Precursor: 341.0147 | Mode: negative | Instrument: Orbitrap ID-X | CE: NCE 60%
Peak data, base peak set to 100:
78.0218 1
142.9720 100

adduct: [M+Cl]-
formula: C12H11ClN6S
smiles: Clc1ccc(SCCNc2ccc3nnnn3n2)cc1
